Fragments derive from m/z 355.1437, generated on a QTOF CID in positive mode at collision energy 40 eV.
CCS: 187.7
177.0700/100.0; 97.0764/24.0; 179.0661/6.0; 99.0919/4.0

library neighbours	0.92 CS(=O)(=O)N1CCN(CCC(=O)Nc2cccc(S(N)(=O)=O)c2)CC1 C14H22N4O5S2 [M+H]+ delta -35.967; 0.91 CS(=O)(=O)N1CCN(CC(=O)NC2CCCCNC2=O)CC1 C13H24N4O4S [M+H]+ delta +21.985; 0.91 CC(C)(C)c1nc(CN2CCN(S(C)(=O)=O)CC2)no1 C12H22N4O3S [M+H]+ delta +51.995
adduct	[M+H]+
neutral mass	354.1362
formula	C15H22N4O4S
fragments	99.0919 C5H11N2+, 97.0764 C5H9N2+
name	3-[2-(4-methanesulfonylpiperazin-1-yl)acetamido]-N-methylbenzamide
smiles	CNC(=O)c1cccc(NC(=O)CN2CCN(S(C)(=O)=O)CC2)c1
